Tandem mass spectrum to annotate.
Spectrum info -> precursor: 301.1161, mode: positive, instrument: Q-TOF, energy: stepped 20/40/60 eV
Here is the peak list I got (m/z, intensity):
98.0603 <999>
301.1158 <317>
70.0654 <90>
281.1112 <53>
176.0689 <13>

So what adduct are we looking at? [M+H]+. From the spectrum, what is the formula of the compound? C14H15F3N2O2. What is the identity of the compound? (2R)-N-[2-methyl-3-(trifluoromethyl)phenyl]-6-oxopiperidine-2-carboxamide. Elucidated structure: Cc1c(NC(=O)C2CCCC(=O)N2)cccc1C(F)(F)F.
